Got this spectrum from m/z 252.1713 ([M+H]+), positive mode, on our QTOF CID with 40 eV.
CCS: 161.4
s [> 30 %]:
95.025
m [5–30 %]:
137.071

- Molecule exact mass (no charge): 251.1634
- Deduce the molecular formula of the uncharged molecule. C13H21N3O2
- Tentative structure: CCOC1(C)CN(C(=O)c2ccn(C(C)C)n2)C1
